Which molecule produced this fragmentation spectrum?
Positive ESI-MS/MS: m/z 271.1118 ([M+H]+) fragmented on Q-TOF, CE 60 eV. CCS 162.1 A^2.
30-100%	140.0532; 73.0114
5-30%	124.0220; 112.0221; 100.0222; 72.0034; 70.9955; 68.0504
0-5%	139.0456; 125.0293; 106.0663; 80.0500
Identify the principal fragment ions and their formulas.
140.0532 C7H10NS+, 125.0293 C6H7NS+, 124.0220 C6H6NS+, 100.0222 C4H6NS+, 68.0504 C4H6N+
What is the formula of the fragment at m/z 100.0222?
C4H6NS+
Neutral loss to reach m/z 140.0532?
C5H9NO3
Q: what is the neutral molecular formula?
C12H18N2O3S
How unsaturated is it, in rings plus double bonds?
5
Identify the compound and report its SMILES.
C1(C(=O)NC(C)(C)c2nc(C)cs2)COCCO1
